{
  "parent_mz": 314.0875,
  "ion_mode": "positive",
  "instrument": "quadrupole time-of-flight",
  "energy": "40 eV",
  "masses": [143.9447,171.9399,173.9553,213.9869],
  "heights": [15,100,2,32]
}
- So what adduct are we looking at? [M+H]+
- Composition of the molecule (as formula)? C13H20BrN3O
- Elucidated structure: CC1CNCCN1C(=O)c1cc(Br)cn1C(C)C
- Proper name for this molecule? 1-[4-bromo-1-(propan-2-yl)-1H-pyrrole-2-carbonyl]-2-methylpiperazine
